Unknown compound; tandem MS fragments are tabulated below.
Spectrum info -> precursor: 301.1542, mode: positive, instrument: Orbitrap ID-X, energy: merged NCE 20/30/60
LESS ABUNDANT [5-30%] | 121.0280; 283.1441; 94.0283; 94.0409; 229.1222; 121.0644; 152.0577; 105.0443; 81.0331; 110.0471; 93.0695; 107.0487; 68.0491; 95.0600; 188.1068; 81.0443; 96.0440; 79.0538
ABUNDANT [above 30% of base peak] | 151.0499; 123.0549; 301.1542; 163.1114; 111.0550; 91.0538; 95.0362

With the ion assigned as [M+H]+, the free molecule has mass 301.1542 - 1.0073 = 300.1469.
Considering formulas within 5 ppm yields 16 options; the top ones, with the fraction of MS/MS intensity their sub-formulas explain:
C12H21ClN6O +1.3 ppm, 88%
C17H20N2O3 -1.6 ppm, 100%
C11H21N6O2P +1.9 ppm, 95%
C10H17FN8O2 +3.6 ppm, 95%
Scoring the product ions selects C17H20N2O3 (mass error -1.6 ppm, RDBE 9).
Proposed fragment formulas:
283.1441 C17H19N2O2+, loss of water (H2O)
163.1114 C11H15O+, loss of C6H6N2O2
151.0499 C7H7N2O2+, loss of C10H14O
123.0549 C6H7N2O+, loss of C11H14O2
111.0550 C5H7N2O+, loss of C12H14O2
95.0362 C5H5NO+, loss of C12H16NO2
91.0538 C7H7+, loss of C10H14N2O3; benzyl/tropylium
Bond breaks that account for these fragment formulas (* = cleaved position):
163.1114 *COc1ccc(CCCC)cc1
151.0499 *CC(=O)NN=Cc1ccco1
111.0550 *NN=Cc1ccco1
95.0362 *N=Cc1ccco1
Everything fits 2-(4-butylphenoxy)-N'-(2-furylmethylene)acetohydrazide, C17H20N2O3, SMILES CCCCc1ccc(OCC(=O)NN=Cc2ccco2)cc1.
